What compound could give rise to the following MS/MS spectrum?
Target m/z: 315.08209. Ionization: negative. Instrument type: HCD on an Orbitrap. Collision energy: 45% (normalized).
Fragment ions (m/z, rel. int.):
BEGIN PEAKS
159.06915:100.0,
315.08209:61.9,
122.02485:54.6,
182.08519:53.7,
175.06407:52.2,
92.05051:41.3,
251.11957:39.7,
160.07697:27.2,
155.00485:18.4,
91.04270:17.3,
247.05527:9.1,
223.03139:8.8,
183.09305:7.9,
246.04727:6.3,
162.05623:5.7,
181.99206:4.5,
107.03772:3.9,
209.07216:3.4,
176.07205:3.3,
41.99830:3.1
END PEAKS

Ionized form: [M-H]-. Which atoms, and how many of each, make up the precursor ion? C16H15N2O3S-. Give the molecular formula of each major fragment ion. 160.07697 C10H10NO-, 159.06915 C10H9NO-, 155.00485 C6H5NO2S-, 92.05051 C6H6N-, 91.04270 C6H5N-. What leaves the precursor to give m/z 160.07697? C6H5NO2S. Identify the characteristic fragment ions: 41.99830 = cyanate. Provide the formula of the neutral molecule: C16H16N2O3S. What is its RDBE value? 10. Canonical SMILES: O=C(Nc1ccc(S(=O)(=O)Nc2ccccc2)cc1)C1CC1.
